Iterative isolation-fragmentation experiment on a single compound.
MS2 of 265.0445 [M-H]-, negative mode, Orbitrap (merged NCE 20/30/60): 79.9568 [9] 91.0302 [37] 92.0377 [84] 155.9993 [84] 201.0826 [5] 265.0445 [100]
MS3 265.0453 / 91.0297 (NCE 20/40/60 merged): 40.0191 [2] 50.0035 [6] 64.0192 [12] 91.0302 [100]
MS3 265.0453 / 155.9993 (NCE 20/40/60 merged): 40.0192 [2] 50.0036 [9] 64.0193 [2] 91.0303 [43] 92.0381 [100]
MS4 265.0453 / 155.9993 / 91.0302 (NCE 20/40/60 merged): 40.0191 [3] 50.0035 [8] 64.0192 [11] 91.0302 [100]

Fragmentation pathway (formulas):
C12H10FN2O2S-, minus C7H7FO2S gives C5H3N2-
C12H10FN2O2S-, minus C7H6F gives C5H4N2O2S-, minus HO2S gives C5H3N2-
1. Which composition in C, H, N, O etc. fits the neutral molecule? C12H11FN2O2S
2. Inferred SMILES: O=S(=O)(Cc1ccc(F)cc1)Nc1cccnc1
